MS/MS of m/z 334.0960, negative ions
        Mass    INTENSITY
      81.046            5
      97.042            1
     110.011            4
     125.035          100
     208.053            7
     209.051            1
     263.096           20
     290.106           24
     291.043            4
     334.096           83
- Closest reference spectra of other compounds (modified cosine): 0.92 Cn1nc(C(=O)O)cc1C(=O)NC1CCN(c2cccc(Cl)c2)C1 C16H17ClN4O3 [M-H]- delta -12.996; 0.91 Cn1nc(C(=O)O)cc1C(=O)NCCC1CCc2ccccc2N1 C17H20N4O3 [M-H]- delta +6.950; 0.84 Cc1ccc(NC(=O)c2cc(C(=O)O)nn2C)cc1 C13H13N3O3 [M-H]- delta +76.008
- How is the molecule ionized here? [M-H]-
- Elemental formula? C16H18ClN3O3
- Annotation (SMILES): CC(C)C(NC(=O)c1cc(C(=O)O)nn1C)c1ccc(Cl)cc1
- Instrument: Bruker timsTOF Pro 2
- Collision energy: 20 eV
- CCS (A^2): 190.9
